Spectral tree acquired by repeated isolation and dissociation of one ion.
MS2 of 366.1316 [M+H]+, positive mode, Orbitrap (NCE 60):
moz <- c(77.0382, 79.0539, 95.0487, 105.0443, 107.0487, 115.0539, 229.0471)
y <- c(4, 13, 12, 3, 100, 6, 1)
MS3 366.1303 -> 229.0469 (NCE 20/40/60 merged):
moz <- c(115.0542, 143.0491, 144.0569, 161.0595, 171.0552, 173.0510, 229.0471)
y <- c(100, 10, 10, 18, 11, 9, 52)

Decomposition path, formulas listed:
C19H19F3NO3+ -(C8H11NO)-> C11H8F3O2+
Formula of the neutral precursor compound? C19H18F3NO3. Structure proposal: CN(Cc1cccc(O)c1)C(=O)C1CC1c1ccccc1OC(F)(F)F.
